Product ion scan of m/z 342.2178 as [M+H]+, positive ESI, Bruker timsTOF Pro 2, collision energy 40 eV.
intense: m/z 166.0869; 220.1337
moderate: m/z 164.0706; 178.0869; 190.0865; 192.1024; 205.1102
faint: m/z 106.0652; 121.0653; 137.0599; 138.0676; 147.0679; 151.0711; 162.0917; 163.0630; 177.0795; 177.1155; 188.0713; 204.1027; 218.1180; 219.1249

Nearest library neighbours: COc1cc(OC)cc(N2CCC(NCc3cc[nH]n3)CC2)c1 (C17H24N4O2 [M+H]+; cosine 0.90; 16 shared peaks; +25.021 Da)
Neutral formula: C20H27N3O2
Annotated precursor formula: C20H28N3O2+
Q: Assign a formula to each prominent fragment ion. 220.1337 C13H18NO2+, 218.1180 C13H16NO2+, 205.1102 C12H15NO2+, 192.1024 C11H14NO2+, 190.0865 C11H12NO2+, 178.0869 C10H12NO2+, 166.0869 C9H12NO2+, 164.0706 C9H10NO2+
Any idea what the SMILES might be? c1c(OC)cc(OC)cc1N1CCC(NC(C)c2ccccn2)CC1
